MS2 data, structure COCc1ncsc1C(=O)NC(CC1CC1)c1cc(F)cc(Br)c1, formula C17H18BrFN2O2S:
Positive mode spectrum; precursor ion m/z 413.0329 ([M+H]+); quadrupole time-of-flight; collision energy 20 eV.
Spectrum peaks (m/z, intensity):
mz: [141.012, 156.012, 381.009, 162.085, 173.039, 181.044, 413.036, 324.945, 161.077, 186.956, 356.970, 241.003, 155.027, 126.002]
intensity: [100, 65, 47, 20, 16, 16, 16, 15, 12, 11, 10, 10, 6, 4]
CCS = 194.8
